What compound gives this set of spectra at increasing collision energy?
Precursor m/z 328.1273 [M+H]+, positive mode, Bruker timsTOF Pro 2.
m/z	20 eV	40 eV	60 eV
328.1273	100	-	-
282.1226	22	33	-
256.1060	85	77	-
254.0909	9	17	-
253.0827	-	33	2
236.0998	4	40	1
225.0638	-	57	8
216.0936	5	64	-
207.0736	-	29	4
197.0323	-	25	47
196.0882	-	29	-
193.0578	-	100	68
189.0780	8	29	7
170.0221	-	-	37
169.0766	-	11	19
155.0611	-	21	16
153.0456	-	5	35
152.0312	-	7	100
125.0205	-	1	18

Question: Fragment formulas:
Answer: 282.1226 C14H15F3N3+; 256.1060 C12H13F3N3+; 254.0909 C12H11F3N3+; 236.0998 C12H12F2N3+; 225.0638 C11H8F3N2+; 216.0936 C12H11FN3+; 197.0323 C9H4F3N2+; 170.0221 C8H3F3N+
Question: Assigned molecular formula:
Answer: C15H16F3N3O2
Question: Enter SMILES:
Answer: CC(O)C(=O)N1CCN(c2ccc(C(F)(F)F)c(C#N)c2)CC1
